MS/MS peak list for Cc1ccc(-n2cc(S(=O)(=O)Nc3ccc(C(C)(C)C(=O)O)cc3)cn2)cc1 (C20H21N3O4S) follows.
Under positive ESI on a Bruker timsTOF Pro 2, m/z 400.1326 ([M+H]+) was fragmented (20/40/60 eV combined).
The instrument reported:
```text
91.0543   8 C7H7+
118.0653   18 C8H8N+
128.0624   12 C10H8+
129.0697   11 C10H9+
133.0884   9 C9H11N+
134.0969   23 C9H12N+
157.0765   17 C10H9N2+
158.0842   25 C10H10N2+
221.0386   12
354.1276   100 C19H20N3O2S+
356.1263   9
400.1331   32 C20H22N3O4S+
```
Ion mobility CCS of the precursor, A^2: 190.4
